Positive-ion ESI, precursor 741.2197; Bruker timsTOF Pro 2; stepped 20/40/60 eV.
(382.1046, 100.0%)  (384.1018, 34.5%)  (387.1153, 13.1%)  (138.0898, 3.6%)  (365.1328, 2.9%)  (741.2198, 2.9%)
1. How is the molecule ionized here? [2M+Na]+
2. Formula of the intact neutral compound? C17H18ClN5O2
3. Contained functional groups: alcohol, nitrile, urea, benzene ring, pyrrolidine, pyrazole, aryl chloride
4. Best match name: rac-(3R,4R)-N-[1-(2-chloro-4-cyanophenyl)-1H-pyrazol-3-yl]-3-(hydroxymethyl)-4-methylpyrrolidine-1-carboxamide
5. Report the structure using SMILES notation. CC1CN(C(=O)Nc2ccn(-c3ccc(C#N)cc3Cl)n2)CC1CO
